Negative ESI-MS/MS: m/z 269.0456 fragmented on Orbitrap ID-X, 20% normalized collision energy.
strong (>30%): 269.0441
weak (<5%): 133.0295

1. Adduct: [M-H]-
2. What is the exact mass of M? 270.0528
3. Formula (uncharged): C15H10O5
4. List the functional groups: phenol, benzene ring
5. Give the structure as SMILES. O=c1cc(-c2ccc(O)c(O)c2)oc2cc(O)ccc12
6. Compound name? 7,3',4'-Trihydroxyflavone
7. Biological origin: Vicia faba, Trigonella foenum-graecum and 25 more
